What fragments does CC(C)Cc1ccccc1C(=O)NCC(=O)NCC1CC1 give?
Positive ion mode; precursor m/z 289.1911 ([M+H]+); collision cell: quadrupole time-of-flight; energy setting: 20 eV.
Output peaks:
161.0969 [100] | 143.0864 [96] | 218.1183 [17] | 72.0809 [5] | 128.0613 [2]
CCS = 174.9
